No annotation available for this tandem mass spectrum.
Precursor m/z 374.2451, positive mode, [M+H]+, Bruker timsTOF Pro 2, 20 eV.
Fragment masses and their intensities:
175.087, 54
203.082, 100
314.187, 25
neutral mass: 373.2365
precursor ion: C21H32N3O3+
fragments: 314.187 C18H24N3O2+; 203.082 C11H11N2O2+; 175.087 C10H11N2O+
formula: C21H31N3O3
rdbe: 8
groups: amide, pyridine, pyrrolidine
smiles: CCCOC1(CNC(=O)C2CCCN2C(=O)c2ccccn2)CCCCC1
